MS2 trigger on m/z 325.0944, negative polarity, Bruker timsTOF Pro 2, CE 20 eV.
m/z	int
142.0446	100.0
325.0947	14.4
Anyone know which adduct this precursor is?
[M-H]-
Molecular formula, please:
C14H16F2N4OS
If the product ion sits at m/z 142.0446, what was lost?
C9H7F2NO
Which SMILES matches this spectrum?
CC(C)n1cnnc1SCCC(=O)Nc1cc(F)cc(F)c1
